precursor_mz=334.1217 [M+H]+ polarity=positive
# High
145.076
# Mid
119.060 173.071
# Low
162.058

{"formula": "C16H19N3O3S", "fragments": "173.071 C10H9N2O+; 145.076 C9H9N2+; 119.060 C7H7N2+", "smiles": "c1ccn2cc(CC(=O)N3CC4CS(=O)(=O)CC4C3)nc2c1C", "instrument": "Orbitrap ID-X", "collision_energy": "NCE 60"}
